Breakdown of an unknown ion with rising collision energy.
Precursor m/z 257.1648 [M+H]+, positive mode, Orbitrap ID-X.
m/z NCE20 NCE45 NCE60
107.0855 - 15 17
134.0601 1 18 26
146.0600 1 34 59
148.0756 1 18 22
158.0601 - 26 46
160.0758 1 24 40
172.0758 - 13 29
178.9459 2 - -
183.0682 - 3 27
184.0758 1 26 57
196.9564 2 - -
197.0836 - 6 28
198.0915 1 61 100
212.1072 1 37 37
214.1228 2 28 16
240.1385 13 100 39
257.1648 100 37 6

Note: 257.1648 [C16H21N2O+] is the top peak at low CE, replaced by 198.0915 [C13H12NO+] once the energy is high.
Fragments	240.1385 C16H18NO+, 214.1228 C14H16NO+, 212.1072 C14H14NO+, 198.0915 C13H12NO+, 197.0836 C13H11NO+, 184.0758 C12H10NO+, 183.0682 C12H9NO+, 172.0758 C11H10NO+
Formula	C16H20N2O
Np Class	Alkaloids; Pseudoalkaloids
Name	huperzine b
Smiles	c12ccc(=O)[nH]c1CC1C=C(C)CC23NCCCC13
